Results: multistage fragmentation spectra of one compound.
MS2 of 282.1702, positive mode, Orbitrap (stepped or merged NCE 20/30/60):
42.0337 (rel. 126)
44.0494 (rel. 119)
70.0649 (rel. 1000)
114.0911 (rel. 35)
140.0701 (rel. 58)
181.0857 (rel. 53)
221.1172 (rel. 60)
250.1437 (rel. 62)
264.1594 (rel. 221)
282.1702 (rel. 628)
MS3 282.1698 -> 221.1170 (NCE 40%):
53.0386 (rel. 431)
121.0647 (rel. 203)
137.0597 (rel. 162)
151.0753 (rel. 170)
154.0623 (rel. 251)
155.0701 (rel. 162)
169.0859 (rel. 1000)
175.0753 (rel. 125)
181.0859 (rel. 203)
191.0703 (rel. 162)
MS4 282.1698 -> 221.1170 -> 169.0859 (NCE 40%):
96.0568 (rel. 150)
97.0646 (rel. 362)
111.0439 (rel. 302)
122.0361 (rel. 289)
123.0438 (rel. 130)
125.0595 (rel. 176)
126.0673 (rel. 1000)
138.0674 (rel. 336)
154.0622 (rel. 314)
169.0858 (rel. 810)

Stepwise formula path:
C15H24NO4+ -(C2H7NO)-> C13H17O3+ -(C4H4)-> C9H13O3+
ADDUCT	[M+H]+
FORMULA	C15H23NO4
SMILES	COc1cc(OC)c(C2CCN(C)CC2O)c(OC)c1
